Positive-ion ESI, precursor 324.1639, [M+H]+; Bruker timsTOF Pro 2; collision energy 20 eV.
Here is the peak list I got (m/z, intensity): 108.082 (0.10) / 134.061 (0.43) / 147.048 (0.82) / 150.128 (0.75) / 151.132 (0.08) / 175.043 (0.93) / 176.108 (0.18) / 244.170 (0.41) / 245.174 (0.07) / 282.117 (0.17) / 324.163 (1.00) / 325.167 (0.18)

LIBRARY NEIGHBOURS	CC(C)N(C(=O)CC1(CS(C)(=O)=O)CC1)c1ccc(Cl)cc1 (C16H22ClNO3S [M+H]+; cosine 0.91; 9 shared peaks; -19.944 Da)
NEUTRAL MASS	323.1555
CANDIDATE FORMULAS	C17H23ClFN3 (+0.5 ppm), C17H25NO3S (+3.4 ppm), C9H21F4N5O3 (-4.4 ppm), C14H23F2NO5 (+6.8 ppm), C10H22FN7O2S (+8.2 ppm); 25 CHNOPSFCl formulas within 10 ppm
FORMULA	C17H25NO3S
PRECURSOR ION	C17H26NO3S+
FRAGMENTS	282.117 C14H20NO3S+, 244.170 C16H22NO+, 176.108 C11H14NO+, 175.043 C7H11O3S+, 150.128 C10H16N+, 147.048 C6H11O2S+, 134.061 C8H8NO+, 108.082 C7H10N+
NEUTRAL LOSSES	C3H6 (propene) to 282.117
NAME	2-[1-(methanesulfonylmethyl)cyclopropyl]-N-(2-methylphenyl)-N-(propan-2-yl)acetamide
SMILES	Cc1ccccc1N(C(=O)CC1(CS(C)(=O)=O)CC1)C(C)C
